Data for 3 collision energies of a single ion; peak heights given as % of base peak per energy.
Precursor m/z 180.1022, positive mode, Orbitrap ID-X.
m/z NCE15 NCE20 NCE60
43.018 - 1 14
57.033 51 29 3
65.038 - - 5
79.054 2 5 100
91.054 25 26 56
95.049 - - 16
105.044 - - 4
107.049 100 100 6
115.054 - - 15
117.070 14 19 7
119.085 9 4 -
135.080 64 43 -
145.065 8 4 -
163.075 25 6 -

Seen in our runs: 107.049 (C7H7O+) tops the low-energy scan, 79.054 (C6H7+) tops the high-energy scan.
1. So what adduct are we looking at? [M+H]+
2. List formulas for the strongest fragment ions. 163.075 C10H11O2+, 135.080 C9H11O+, 117.070 C9H9+, 115.054 C9H7+, 107.049 C7H7O+, 91.054 C7H7+, 79.054 C6H7+, 57.033 C3H5O+
3. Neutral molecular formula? C10H13NO2
4. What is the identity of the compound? 2-amino-2-phenylbutanoic acid
5. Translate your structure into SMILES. CCC(N)(C(=O)O)c1ccccc1
